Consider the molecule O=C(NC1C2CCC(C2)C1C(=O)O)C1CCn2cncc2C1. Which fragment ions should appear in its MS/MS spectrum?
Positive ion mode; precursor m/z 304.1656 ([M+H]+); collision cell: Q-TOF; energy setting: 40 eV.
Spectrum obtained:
dominant (over 30%): 121.0732; 148.0876 [C8H10N3+]; 149.0716 [C8H9N2O+]; 167.0821; 304.1655 [C16H22N3O3+] | intermediate (5 to 30%): 93.0340 [C6H5O+]; 94.0656 [C6H8N+]; 104.0504 [C7H6N+]; 138.0918 [C8H12NO+]; 166.0981 [C8H12N3O+]; 192.0772 [C9H10N3O2+]; 258.1233 [C14H16N3O2+]; 286.1549 [C16H20N3O2+] | minor (up to 5%): 72.0446 [C3H6NO+]; 77.0390 [C6H5+]; 122.0694
Ion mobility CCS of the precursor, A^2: 175.1
